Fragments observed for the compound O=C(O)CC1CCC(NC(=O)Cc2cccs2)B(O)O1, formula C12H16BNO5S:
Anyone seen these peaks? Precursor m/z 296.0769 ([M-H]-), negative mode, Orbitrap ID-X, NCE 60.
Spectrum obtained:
41.9981:10[CNO-] 42.9993:100[BO2-] 82.0103:5[C2HBNO2-] 82.9956:4[C4H3S-] 94.9959:4[C5H3S-] 110.0779:3[C5H9BNO-] 111.0619:7[C5H8BO2-] 122.0067:8[C6H4NS-] 122.9906:10[C6H3OS-] 178.0134:15[C7H5BNO2S-] 179.0212:9[C7H6BNO2S-] 234.0758:11[C11H13BNO2S-]
